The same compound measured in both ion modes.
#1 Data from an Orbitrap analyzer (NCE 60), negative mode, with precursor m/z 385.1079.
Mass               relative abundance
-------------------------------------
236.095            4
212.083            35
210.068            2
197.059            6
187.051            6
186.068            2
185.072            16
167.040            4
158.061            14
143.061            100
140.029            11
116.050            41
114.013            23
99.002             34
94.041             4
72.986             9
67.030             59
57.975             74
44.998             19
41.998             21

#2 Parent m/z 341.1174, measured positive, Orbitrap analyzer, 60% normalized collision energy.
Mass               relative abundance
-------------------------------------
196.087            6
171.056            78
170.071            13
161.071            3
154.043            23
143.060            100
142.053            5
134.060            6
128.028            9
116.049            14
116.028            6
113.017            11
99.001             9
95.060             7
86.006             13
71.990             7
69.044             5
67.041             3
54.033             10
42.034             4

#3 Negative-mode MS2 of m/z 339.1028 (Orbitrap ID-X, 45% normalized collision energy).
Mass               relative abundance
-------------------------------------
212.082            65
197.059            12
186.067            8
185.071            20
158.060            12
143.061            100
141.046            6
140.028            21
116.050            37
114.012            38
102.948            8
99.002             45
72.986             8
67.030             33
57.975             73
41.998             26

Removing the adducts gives 340.1097 from 385.1079 as [M+HCOO]-; 340.1101 from 341.1174 as [M+H]+; 340.1101 from 339.1028 as [M-H]-.
Formula	C16H16N6OS
Fragments	from the [M+HCOO]- precursor, 212.083 C12H10N3O-; 143.061 C9H7N2-; 116.050 C8H6N-; 99.002 C3H3N2S-; 67.030 C3H3N2-
Smiles	Cc1nnc(N2CC(NC(=O)c3cccc(-n4cccn4)c3)C2)s1
